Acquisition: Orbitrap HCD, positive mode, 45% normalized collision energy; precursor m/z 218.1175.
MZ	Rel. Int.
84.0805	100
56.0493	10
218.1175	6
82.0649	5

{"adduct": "[M+H]+", "formula": "C13H15NO2", "class": "Organoheterocyclic compounds / Indolizidines", "np_class": "Alkaloids; Lysine alkaloids; Quinolizidine alkaloids", "smiles": "O=C1C=C2C=CC3CC2(O1)C1CCCCN31", "name": "Securinine", "main_family": "Phyllanthaceae"}
